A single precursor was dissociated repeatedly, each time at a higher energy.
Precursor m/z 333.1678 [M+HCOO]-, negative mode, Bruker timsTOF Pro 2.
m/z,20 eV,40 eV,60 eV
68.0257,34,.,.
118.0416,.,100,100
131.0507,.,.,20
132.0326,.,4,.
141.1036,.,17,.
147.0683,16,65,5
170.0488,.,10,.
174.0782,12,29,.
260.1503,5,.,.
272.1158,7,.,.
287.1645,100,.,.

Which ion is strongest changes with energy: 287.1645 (C14H19N6O-) at the low end, 118.0416 (C6H4N3-) at the high end.
FRAGMENTS: 287.1645 C14H19N6O-, 174.0782 C8H8N5-, 147.0683 C7H7N4-, 141.1036 C7H13N2O-, 118.0416 C6H4N3-, 68.0257 C2H2N3-
FORMULA: C14H20N6O
SMILES: c1ccc(CNC(=O)NC(C)C(C)C)c(-n2cncn2)n1
